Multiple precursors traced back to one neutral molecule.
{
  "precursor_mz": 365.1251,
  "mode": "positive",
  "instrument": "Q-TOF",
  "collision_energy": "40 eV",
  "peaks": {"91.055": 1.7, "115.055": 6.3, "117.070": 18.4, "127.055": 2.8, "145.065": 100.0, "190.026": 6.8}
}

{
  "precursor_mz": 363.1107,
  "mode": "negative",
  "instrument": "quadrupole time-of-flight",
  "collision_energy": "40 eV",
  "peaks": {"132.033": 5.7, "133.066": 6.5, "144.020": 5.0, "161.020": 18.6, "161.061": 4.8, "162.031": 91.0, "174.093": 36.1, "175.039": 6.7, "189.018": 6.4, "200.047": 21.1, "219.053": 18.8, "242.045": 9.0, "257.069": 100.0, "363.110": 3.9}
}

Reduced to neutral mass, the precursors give 364.1178 from 365.1251 as [M+H]+, 364.1180 from 363.1107 as [M-H]-.
Elemental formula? C19H16N4O4. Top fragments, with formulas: from the [M-H]- precursor, 219.053 C9H7N4O3-, 174.093 C11H12NO-, 162.031 C7H4N3O2-, 133.066 C9H9O-, 132.033 C7H4N2O-. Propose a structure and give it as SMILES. CC(c1cc2ccccc2o1)N(C)C(=O)c1n[nH]c2ccc([N+](=O)[O-])cc12. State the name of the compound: N-[1-(1-benzofuran-2-yl)ethyl]-N-methyl-5-nitro-1H-indazole-3-carboxamide.
